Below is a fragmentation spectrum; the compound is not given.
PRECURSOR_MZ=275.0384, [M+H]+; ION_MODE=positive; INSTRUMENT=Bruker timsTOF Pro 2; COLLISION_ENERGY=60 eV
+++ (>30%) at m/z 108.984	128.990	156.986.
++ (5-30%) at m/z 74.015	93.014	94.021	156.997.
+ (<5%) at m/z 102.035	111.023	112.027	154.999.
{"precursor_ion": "C14H9ClFN2O+", "fragments": "156.986 C7H3ClFO+; 128.990 C6H3ClF+; 108.984 C6H2Cl+", "formula": "C14H8ClFN2O", "rdbe": "11", "groups": "amide; nitrile; benzene ring; aryl fluoride; aryl chloride", "smiles": "N#Cc1cccc(NC(=O)c2ccc(Cl)cc2F)c1"}
